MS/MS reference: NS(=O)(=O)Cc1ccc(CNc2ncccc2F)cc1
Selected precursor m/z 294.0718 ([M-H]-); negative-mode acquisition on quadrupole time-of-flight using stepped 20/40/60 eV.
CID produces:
mz[63.9609]=36 [O2S-]
mz[78.9733]=893 [HNO2S-]
mz[111.0355]=197 [C5H4FN2-]
mz[118.0668]=180 [C8H8N-]
mz[182.0280]=107 [C8H8NO2S-]
mz[213.0836]=26 [C13H10FN2-]
mz[294.0725]=1000 [C13H13FN3O2S-]
